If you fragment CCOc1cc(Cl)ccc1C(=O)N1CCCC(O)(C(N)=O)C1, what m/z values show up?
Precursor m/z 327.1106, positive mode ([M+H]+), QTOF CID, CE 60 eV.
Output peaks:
Intense (over 30%): m/z 99.0003 [C5H4Cl+],126.9952 [C6H4ClO+],154.9901 [C7H4ClO2+]
Moderate (5 to 30%): m/z 72.9841,91.0548 [C7H7+],102.0463 [C8H6+],120.0577,137.0154 [C8H6Cl+],165.0109 [C9H6ClO+]
Faint (up to 5%): m/z 101.0386 [C8H5+],119.0500 [C8H7O+],127.0317 [C7H8Cl+],157.0235
Collision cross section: 173.0
